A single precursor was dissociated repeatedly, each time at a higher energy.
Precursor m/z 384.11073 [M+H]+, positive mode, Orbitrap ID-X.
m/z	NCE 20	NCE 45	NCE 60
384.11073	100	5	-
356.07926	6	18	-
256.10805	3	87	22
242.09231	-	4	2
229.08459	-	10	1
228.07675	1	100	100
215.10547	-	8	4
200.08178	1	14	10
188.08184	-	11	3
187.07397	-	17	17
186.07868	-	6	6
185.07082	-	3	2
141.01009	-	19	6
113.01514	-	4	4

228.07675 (C12H10N3O2+) becomes the base peak at high energy, while 384.11073 (C20H19ClN3O3+) holds that role at low energy.
- Annotate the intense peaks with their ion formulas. 356.07926 C18H15ClN3O3+, 256.10805 C14H14N3O2+, 228.07675 C12H10N3O2+, 200.08178 C11H10N3O+, 188.08184 C10H10N3O+, 187.07397 C10H9N3O+, 141.01009 C7H6ClO+
- Formula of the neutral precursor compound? C20H18ClN3O3
- Report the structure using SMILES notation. CCOc1ccc(-c2cccc(NC(=O)COc3ccc(Cl)cc3)c2)nn1
